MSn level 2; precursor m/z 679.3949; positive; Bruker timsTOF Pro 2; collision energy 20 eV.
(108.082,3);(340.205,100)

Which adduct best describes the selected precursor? [2M+H]+
State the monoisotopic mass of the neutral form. 339.1947
Formula: C20H25N3O2
Structure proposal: COCc1cccc(C(=O)N2CCN(C(C)c3cccnc3)CC2)c1
